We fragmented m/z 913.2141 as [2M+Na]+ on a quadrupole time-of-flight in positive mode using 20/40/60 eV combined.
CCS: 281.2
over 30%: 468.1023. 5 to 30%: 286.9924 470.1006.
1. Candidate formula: C21H23N3O4S2
2. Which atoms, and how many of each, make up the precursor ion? C42H46N6NaO8S4+
3. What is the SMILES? COc1ccc(CCNC(=O)CSc2nc3sc4c(c3c(=O)[nH]2)CCC4)cc1OC
